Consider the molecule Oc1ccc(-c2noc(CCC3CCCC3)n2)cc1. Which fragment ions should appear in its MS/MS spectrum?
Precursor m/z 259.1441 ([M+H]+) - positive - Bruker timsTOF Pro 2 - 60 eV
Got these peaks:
65.0387 Th, 12; 77.0380 Th, 100; 79.0546 Th, 78; 81.0698 Th, 11; 91.0540 Th, 38; 92.0619 Th, 4; 93.0327 Th, 29; 95.0863 Th, 7; 104.0510 Th, 7; 108.0454 Th, 6; 119.0866 Th, 10; 135.0552 Th, 5
CCS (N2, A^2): 167.2
